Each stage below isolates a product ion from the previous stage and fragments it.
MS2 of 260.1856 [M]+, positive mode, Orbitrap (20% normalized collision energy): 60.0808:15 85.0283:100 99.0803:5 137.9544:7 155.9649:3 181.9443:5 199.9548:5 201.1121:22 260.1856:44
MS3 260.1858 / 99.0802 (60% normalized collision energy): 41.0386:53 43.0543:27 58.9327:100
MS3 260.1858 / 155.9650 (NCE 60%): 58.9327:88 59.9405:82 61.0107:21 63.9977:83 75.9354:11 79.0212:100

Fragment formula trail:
C13H26NO4+, minus C7H15NO3 gives C6H11O+
1. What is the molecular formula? C13H26NO4+
2. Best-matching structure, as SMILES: CCCCCC(=O)OC(CC(=O)O)C[N+](C)(C)C
3. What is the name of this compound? (R)-3-CARBOXY-2-(HEXANOYLOXY)-N,N,N-TRIMETHYLPROPAN-1-AMINIUM
4. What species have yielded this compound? Homo sapiens
